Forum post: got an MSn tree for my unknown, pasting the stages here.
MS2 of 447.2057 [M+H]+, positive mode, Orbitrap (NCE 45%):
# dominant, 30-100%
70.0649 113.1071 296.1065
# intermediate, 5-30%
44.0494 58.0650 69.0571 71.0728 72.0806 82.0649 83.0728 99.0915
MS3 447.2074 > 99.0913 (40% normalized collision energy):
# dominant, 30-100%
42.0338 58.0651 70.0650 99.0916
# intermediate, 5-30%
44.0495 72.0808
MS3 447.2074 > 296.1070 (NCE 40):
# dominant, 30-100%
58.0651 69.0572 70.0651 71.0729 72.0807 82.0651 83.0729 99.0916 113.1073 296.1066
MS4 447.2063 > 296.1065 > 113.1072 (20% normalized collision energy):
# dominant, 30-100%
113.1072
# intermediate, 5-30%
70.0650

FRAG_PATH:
C22H31N4O4S+ -(C17H20N2O4S)-> C5H11N2+
C22H31N4O4S+ -(C9H13NO)-> C13H18N3O3S+ -(C7H5NO3S)-> C6H13N2+
Q: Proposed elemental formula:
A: C22H30N4O4S
Q: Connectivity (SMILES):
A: Cc1ccccc1OCCNC(=O)Nc1cccc(S(=O)(=O)N2CCCN(C)CC2)c1
